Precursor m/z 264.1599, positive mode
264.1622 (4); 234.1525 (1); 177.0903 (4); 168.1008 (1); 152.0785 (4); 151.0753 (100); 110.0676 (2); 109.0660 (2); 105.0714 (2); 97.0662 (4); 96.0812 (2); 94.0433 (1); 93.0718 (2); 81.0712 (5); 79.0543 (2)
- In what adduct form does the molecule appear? [M+H-H2O]+
- How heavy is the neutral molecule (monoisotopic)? 281.1627
- Assigned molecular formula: C15H23NO4
- Main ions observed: 151.0753 C9H11O2+, 97.0662 C6H9O+, 81.0712 C6H9+
- Inferred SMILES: Cc1oc(C(C)C)cc1C(=O)NCC1(O)CCOCC1
- Instrument: Bruker timsTOF Pro 2
- Energy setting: stepped 20/40/60 eV
- Collision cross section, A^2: 173.2
